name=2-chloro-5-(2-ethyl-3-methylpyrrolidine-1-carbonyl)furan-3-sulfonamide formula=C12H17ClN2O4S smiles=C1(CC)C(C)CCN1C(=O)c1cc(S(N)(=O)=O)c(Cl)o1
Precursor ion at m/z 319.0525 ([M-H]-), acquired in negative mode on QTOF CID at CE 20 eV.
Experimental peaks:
204.1032: 100
319.0532: 47
283.0758: 45
203.1189: 43
219.1136: 32
164.1081: 15
77.9657: 6
Collision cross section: 178.5
